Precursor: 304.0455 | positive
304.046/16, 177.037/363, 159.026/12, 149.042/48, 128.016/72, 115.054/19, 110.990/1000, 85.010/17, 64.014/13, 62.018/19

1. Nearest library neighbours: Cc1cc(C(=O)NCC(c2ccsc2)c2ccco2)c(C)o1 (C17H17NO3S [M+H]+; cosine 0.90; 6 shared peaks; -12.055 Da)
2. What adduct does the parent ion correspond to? [M+H]+
3. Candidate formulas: C12H11F2NO4S (+1.8 ppm), C15H13NO2S2 (-1.8 ppm), C15H8ClF2N3 (+2.4 ppm), C13H7F2N5S (-2.6 ppm), C8H16ClFN3O2PS (+2.9 ppm); 27 CHNOPSFCl formulas within 5 ppm
4. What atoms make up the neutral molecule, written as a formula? C15H13NO2S2
5. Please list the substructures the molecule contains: amide, furan, thiophene
6. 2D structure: O=C(NCCc1ccc(-c2ccoc2)s1)c1ccsc1
7. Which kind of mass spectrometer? Orbitrap ID-X
8. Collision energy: NCE 30%
